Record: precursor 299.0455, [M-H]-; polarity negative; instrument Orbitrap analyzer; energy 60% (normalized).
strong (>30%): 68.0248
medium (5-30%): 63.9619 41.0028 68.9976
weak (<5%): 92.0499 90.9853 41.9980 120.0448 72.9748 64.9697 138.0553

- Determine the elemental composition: C10H12N4O5S
- Main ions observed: 68.0248 C2H2N3-, 63.9619 O2S-, 41.0028 C2HO-
- Which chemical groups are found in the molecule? carboxylic acid; lactam; sulfone
- Any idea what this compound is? Tazobactam
- Structure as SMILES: CC1(Cn2ccnn2)C(C(=O)O)N2C(=O)CC2S1(=O)=O
